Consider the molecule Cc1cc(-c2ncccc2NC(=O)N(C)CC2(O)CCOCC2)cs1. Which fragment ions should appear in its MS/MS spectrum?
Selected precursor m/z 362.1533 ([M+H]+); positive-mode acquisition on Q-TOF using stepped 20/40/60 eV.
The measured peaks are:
# mass;Int.;label
217.0441;999;C11H9N2OS+
362.1545;304;C18H24N3O3S+
199.0332;209;C11H7N2S+
344.1443;64;C18H22N3O2S+
146.1182;51;C7H16NO2+
184.0640;40;
